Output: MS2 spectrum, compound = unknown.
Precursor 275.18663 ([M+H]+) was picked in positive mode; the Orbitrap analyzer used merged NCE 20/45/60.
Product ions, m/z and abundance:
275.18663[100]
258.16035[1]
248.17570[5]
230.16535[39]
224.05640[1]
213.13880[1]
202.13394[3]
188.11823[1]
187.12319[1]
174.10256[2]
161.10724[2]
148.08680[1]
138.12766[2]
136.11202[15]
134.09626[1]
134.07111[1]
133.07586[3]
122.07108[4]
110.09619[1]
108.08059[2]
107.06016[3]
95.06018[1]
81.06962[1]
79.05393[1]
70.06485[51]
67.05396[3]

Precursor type [M+H]+; M(neutral) = 275.18663 - 1.0073 = 274.1794 Da.
For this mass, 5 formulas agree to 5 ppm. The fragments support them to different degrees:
C15H22N4O 0.0 ppm, 99%
C15H30S2 +1.7 ppm, 3%
C12H23FN4O2 -4.2 ppm, 80%
C10H22F4N4 +4.7 ppm, 0%
C14H26O5 +4.8 ppm, 3%
C15H22N4O is favoured by the fragmentation data (0.0 ppm; RDBE 7).
Explained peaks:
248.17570 C14H22N3O+, loss of hydrogen cyanide (CHN)
230.16535 C14H20N3+, loss of formamide (or NH3 + CO) (CH3NO)
136.11202 C9H14N+, loss of C6H9N3O
133.07586 C8H9N2+, loss of C7H14N2O
122.07108 C6H8N3+, loss of C9H15NO
70.06485 C4H8N+, loss of C11H15N3O; pyrrolinium (proline/pyrrolidine immonium)
Each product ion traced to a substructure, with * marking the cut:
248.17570 *CCC(*)C1CCN(c2ccnc(C(N)=O)c2)CC1
230.16535 *c1cc(N2CCC(C3CCCN3)CC2)ccn1
136.11202 *CCC(CC*)C1CCCN1
70.06485 *C1CCCN1
ID: NC(=O)c1cc(N2CCC(C3CCCN3)CC2)ccn1  FORMULA: C15H22N4O
